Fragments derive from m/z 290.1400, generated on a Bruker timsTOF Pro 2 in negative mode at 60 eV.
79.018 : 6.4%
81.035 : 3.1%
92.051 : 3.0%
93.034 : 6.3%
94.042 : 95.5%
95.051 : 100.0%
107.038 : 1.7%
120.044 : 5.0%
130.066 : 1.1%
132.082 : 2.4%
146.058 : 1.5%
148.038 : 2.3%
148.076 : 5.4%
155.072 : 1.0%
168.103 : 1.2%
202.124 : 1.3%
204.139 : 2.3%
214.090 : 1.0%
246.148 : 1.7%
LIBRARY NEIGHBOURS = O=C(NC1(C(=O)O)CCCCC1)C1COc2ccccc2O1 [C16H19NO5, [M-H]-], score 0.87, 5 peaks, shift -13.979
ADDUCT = [M-H]-
NEUTRAL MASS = 291.1471
FORMULA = C16H21NO4
NAME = 1-(4,5-dimethylfuran-2-carbonyl)-octahydro-1H-indole-2-carboxylic acid
SMILES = c1(C)oc(C(=O)N2C(C(=O)O)CC3CCCCC32)cc1C
